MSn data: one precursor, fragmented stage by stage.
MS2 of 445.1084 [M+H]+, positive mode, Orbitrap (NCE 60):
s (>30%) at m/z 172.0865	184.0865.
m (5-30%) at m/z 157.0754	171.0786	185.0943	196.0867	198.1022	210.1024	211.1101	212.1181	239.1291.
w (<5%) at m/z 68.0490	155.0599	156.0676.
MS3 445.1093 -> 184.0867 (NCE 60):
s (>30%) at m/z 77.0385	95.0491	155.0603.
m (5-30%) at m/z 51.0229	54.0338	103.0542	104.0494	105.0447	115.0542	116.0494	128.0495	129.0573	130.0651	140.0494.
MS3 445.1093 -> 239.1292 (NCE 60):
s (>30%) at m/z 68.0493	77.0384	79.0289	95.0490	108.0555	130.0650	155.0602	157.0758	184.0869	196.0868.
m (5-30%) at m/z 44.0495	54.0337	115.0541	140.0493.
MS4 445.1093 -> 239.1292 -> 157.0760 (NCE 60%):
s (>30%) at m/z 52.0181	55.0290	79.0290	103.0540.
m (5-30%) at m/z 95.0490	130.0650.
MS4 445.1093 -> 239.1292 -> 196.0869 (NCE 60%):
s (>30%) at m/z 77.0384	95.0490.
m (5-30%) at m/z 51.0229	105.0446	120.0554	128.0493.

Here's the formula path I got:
C21H22ClN4O3S+ -(C10H12ClNO3S)-> C11H10N3+
C21H22ClN4O3S+ -(C7H7ClO3S)-> C14H15N4+ -(C4H6N2)-> C10H9N2+
C21H22ClN4O3S+ -(C7H7ClO3S)-> C14H15N4+ -(C2H5N)-> C12H10N3+
Question: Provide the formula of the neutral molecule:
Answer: C21H21ClN4O3S
Question: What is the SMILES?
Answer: S(=O)(=O)(c1cc(Cl)ccc1OC)N1CCN(c2ccc(-c3ccccc3)nn2)CC1
